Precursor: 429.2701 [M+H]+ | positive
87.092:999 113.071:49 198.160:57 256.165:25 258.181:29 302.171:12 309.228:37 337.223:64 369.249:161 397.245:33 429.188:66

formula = C20H36N4O6
smiles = CCC(C)C(NC(=O)N1CCN(C(=O)NC(C(=O)OC)C(C)CC)CC1)C(=O)OC
instrument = Orbitrap ID-X
collision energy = 20% (normalized)
